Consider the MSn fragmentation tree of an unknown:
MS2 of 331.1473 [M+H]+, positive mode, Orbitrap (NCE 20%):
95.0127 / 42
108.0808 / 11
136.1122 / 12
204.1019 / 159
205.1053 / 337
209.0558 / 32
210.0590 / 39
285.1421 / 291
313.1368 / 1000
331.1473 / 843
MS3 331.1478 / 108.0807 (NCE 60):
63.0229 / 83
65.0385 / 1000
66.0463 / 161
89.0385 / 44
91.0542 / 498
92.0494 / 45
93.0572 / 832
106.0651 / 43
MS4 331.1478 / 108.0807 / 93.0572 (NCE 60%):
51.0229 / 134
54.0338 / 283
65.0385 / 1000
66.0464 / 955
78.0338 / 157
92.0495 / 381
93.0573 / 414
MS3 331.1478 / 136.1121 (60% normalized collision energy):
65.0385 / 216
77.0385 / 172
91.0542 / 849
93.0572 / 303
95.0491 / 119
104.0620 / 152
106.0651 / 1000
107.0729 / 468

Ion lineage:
C18H23N2O2S+, minus C11H13NO2S gives C7H10N+, minus CH3 gives C6H7N+
Q: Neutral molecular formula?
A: C18H22N2O2S
Q: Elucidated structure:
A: CCCC1CC(C)(c2csc(Nc3ccc(C)cc3)n2)OC1=O
